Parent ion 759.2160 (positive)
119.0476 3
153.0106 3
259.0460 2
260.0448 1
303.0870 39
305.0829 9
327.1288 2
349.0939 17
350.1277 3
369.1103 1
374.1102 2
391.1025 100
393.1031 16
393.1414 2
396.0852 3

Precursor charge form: [2M+Na]+. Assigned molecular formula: C17H21ClN2O5. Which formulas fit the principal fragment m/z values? 303.0870 C14H17ClN2NaO2+; 119.0476 C6H8NaO+. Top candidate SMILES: CC(=O)N(CC(=O)O)CC1CN(C(=O)c2cccc(Cl)c2C)CCO1. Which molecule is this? 2-(N-{[4-(3-chloro-2-methylbenzoyl)morpholin-2-yl]methyl}acetamido)acetic acid. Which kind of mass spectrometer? Bruker timsTOF Pro 2. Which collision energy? 60 eV. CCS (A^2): 257.6.
